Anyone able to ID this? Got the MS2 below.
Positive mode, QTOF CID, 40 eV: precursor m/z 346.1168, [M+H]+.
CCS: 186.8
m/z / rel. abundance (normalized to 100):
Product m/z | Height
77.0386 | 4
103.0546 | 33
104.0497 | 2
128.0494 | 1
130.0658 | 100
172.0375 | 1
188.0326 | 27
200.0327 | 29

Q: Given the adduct [M+H]+, what is the neutral mass? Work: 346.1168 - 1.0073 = 345.1095 Da.
Of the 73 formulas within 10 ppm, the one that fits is C18H14F3N3O (+1.8 ppm, RDBE 12).
Formulas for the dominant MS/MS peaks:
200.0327 C9H5F3NO+, loss of C9H10N2
188.0326 C8H5F3NO+, loss of C10H10N2
103.0546 C8H7+, loss of C10H8F3N3O
77.0386 C6H5+, loss of C12H10F3N3O; phenyl
Suggested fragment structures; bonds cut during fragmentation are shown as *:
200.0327 *Cc1nc2cc(C(F)(F)F)ccc2o1
188.0326 *c1nc2cc(C(F)(F)F)ccc2o1
103.0546 *c1ccc(C(*)C)cc1
77.0386 *c1ccc(*)cc1
Spectrum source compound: c1(C#N)ccc(C(C)NCc2nc3cc(C(F)(F)F)ccc3o2)cc1, C18H14F3N3O.
A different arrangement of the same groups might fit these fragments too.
